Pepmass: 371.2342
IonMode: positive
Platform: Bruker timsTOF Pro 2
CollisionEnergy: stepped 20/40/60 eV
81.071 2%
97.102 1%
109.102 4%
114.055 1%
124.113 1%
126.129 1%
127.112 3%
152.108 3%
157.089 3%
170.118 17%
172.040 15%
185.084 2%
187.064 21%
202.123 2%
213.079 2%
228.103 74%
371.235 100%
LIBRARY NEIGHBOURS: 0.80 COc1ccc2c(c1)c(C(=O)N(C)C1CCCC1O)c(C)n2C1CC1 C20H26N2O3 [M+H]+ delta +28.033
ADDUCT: [M+H]+
CANDIDATE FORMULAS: C22H30N2O3 (+3.5 ppm), C17H36FO5P (-4.1 ppm), C27H30O (-7.4 ppm), C15H27FN8O2 (+7.6 ppm), C16H35ClN2O5 (+9.4 ppm); 42 CHNOPSFCl formulas within 10 ppm
FORMULA: C22H30N2O3
PRECURSOR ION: C22H31N2O3+
FRAGMENTS: 228.103 C14H14NO2+; 187.064 C11H9NO2+; 170.118 C9H16NO2+
SMILES: CCCC1(CO)CCN(C(=O)c2c(C)n(C3CC3)c3ccc(OC)cc23)C1
